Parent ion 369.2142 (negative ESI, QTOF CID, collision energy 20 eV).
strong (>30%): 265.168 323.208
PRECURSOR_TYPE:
[M+HCOO]-
Monoisotopic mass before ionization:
324.2161
Which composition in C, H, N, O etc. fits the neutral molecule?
C16H28N4O3
Which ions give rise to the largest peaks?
323.208 C16H27N4O3-; 265.168 C13H21N4O2-
Sum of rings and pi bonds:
5
Molecular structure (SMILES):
Cn1nc(CC2CCCCC2NC(=O)CC(C)(C)O)n(C)c1=O
